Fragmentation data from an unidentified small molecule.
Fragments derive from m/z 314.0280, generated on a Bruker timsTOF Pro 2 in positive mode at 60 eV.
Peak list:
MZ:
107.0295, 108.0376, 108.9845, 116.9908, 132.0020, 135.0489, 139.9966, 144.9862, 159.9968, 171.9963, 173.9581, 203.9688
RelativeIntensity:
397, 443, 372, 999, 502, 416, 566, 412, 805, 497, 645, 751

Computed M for [M+H]+: 314.0280 - 1.0073 = 313.0207
Accurate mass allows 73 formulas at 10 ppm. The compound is C11H9ClFN5OS (+2.2 ppm, 9 rings plus double bonds).
Breaking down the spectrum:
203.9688 C7H4ClFNOS+, loss of C4H6N4
173.9581 C6H2ClFNS+, loss of C5H8N4O
139.9966 C6H3FNS+, loss of C5H7ClN4O
Hence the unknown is CC(Sc1nc2cc(F)cc(Cl)c2o1)c1nnnn1C, corresponding to C11H9ClFN5OS.
